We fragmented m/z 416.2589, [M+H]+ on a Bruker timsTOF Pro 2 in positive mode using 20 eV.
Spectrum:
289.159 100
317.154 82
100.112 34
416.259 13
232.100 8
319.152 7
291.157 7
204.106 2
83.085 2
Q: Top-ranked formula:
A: C20H37N3O4S
Q: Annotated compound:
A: 2-{[1-(butane-1-sulfonyl)piperidin-4-yl]formamido}-N-(cyclopentylmethyl)-2-methylpropanamide
Q: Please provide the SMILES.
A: O=C(NC(C)(C)C(=O)NCC1CCCC1)C1CCN(S(=O)(=O)CCCC)CC1
